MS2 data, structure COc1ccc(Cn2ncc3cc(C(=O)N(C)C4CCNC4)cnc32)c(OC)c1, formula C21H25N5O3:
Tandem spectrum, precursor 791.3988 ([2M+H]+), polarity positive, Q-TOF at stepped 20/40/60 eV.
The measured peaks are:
m/z;intensità;assegnazione
296.1022;8;C16H14N3O3+
396.2036;100;C21H26N5O3+
Collision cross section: 284.4
